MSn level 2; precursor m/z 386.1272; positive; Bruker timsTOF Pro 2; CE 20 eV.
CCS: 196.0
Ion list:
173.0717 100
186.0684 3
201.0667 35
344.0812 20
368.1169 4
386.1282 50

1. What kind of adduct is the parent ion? [M+H]+
2. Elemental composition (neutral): C20H20ClN3O3
3. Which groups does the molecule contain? amide, benzene ring, aryl chloride
4. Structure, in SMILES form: CC(C)Oc1ccc(NC(=O)Cc2nn(C)c(=O)c3ccccc23)cc1Cl
